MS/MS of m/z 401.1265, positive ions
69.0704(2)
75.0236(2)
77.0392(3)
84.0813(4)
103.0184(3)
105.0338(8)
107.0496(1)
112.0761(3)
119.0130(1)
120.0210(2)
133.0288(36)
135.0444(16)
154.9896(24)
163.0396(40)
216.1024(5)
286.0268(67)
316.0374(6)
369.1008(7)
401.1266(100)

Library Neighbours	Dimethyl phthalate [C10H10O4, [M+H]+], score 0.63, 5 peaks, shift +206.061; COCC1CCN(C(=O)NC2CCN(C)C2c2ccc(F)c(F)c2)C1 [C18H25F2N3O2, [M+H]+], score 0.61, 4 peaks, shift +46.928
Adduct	[M+H]+
Neutral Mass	400.1190
Formula	C21H21ClN2O4
Fragments	369.1008 C20H18ClN2O3+; 316.0374 C16H11ClNO4+; 286.0268 C15H9ClNO3+; 216.1024 C13H14NO2+; 163.0396 C9H7O3+; 135.0444 C8H7O2+; 133.0288 C8H5O2+; 105.0338 C7H5O+
Neutral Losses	CH4O (methanol) to 369.1008; C5H11N (piperidine) to 316.0374
Diagnostic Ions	105.0338 = benzoyl; 84.0813 = tetrahydropyridinium (piperidine type); 77.0392 = phenyl
Smiles	C1CCCN(C(=O)c2ccc(NC(=O)c3cccc(C(=O)OC)c3)cc2Cl)C1
Instrument	Bruker timsTOF Pro 2
Collision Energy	20/40/60 eV combined
Ccs	195.0
